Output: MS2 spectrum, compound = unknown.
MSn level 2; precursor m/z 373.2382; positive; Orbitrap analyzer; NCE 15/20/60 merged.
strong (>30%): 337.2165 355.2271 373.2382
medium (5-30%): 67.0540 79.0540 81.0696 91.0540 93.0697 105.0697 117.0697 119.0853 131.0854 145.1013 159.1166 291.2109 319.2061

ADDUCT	[M+H]+
PRECURSOR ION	C23H33O4+
FRAGMENTS	355.2271 C23H31O3+, 337.2165 C23H29O2+, 91.0540 C7H7+
FORMULA	C23H32O4
GROUPS	lactone, alcohol, steroid-type tetracycle
SMILES	CC12CCC(O)CC1=CCC1C2CCC2(C)C(C3=CC(=O)OC3)CCC12O
NAME	Xysmalogenin
